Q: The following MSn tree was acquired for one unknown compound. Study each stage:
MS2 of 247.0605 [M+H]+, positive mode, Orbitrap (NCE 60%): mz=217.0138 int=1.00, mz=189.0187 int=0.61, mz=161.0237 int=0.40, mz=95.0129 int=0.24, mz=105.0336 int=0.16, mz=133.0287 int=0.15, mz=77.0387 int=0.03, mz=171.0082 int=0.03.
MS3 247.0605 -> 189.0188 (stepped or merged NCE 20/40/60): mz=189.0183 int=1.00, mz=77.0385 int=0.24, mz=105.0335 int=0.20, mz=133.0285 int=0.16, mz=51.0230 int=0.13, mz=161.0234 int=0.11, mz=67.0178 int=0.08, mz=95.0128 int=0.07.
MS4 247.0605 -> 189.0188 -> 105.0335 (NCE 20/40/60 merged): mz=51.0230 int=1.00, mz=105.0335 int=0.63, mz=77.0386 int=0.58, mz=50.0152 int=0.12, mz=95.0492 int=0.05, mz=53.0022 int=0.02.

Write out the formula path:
C13H11O5+ -(C3H6O)-> C10H5O4+
{"formula": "C13H10O5", "smiles": "c1(=O)ccc2c(OC)c3ccoc3c(OC)c2o1", "name": "Isopimpinellin", "reported_from": "Apium graveolens, Toddalia asiatica and 78 more"}
